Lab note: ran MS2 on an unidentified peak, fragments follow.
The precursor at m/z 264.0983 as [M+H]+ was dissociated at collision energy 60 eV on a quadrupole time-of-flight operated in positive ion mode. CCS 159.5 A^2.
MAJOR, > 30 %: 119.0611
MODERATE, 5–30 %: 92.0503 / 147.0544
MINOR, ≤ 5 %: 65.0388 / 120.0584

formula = C12H13N3O4
groups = carboxylic acid, amide, benzene ring, imidazole
smiles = O=c1[nH]c2ccccc2n1CC(=O)NC(C)C(=O)O
